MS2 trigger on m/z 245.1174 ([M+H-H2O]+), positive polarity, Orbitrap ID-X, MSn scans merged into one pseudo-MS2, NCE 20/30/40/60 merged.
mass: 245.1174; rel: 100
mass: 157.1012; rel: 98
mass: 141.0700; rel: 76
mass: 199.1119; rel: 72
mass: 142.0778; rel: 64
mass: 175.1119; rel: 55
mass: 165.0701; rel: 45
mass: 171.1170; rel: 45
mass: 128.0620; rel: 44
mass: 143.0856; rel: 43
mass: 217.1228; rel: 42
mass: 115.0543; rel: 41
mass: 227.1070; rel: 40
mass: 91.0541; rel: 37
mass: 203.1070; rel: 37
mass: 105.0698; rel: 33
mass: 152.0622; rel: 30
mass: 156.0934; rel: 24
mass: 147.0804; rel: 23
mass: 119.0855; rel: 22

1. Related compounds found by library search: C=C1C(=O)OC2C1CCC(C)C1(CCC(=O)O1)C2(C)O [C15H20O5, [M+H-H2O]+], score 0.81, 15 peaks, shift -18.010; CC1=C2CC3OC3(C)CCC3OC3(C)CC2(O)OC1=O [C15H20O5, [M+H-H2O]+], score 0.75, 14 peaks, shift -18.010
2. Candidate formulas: C15H18O4 (+0.7 ppm), C8H15F5N4 (-3.8 ppm), C10H19ClN4O2 (+3.9 ppm), C16H14N4 (-4.4 ppm), C9H19N4O3P (+4.6 ppm); 8 CHNOPSFCl formulas within 5 ppm
3. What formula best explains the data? C15H18O4
4. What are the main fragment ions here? 199.1119 C14H15O+; 157.1012 C12H13+; 141.0700 C11H9+
5. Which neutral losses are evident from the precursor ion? CH2O2 (formic acid (or H2O + CO)) to 199.1119
6. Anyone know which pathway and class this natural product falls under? Terpenoids / Sesquiterpenoids
7. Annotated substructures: lactone
8. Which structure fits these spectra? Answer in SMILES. O1C(=O)CCC2=C(C)CCC3C(=C)C(=O)OC3C12C
9. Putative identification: Psilostachyin B
10. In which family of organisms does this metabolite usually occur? Asteraceae
